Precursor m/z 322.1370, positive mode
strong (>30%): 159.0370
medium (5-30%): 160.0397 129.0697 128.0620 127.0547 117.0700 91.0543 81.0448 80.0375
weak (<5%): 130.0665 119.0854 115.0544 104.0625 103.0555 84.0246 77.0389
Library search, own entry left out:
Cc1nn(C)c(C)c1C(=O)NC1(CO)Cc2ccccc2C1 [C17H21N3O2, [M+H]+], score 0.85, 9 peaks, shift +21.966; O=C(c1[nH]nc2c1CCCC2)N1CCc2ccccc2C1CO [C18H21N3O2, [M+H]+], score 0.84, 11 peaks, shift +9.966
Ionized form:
[M+H]+
Anyone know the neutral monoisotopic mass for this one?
321.1289
Neutral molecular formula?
C16H17F2N3O2
Give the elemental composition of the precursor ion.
C16H18F2N3O2+
Top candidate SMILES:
Cn1nc(C(=O)N2CCc3ccccc3C2CO)cc1C(F)F
Annotated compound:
{2-[5-(difluoromethyl)-1-methyl-1H-pyrazole-3-carbonyl]-1,2,3,4-tetrahydroisoquinolin-1-yl}methanol
Which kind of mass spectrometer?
Bruker timsTOF Pro 2
Collision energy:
60 eV
Collision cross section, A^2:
171.8
